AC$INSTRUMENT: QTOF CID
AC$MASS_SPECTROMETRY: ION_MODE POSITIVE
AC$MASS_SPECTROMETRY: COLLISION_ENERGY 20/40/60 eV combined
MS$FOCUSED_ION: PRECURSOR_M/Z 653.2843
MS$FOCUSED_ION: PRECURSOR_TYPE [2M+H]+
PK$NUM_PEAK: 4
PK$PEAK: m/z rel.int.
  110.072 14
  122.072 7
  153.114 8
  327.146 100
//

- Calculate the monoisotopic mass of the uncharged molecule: 326.1379
- Elemental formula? C17H18N4O3
- Fragmentation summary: 327.146 C17H19N4O3+, 153.114 C7H13N4+, 122.072 C6H8N3+, 110.072 C5H8N3+
- Candidate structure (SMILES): CN(Cc1nnc2n1CCC2)C(=O)C1Cc2ccccc2C(=O)O1
